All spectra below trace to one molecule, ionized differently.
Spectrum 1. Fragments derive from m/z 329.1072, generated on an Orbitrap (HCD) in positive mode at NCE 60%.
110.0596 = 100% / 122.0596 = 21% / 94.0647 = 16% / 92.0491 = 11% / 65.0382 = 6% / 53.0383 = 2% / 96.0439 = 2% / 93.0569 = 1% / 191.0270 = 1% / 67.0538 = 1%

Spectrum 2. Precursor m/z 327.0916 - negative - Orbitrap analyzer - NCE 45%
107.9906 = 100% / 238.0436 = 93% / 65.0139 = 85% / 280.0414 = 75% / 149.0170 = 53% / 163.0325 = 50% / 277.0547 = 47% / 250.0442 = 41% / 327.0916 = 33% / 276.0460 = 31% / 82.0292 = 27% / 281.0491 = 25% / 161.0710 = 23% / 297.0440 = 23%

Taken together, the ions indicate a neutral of 328.0999 from 329.1072 as [M+H]+; 328.0989 from 327.0916 as [M-H]-.
- Formula: C16H16N4O2S
- Assign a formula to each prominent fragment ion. from the [M-H]- precursor, 281.0491 C14H9N4OS-; 277.0547 C15H9N4S-; 161.0710 C9H9N2O-; 149.0170 C7H5N2S-; 65.0139 C3HN2-
- Elucidated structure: COc1ncccc1CN(C)C(=O)c1cc(-c2cccs2)[nH]n1
- Compound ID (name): N-[(2-METHOXYPYRIDIN-3-YL)METHYL]-N-METHYL-3-(THIOPHEN-2-YL)-1H-PYRAZOLE-5-CARBOXAMIDE
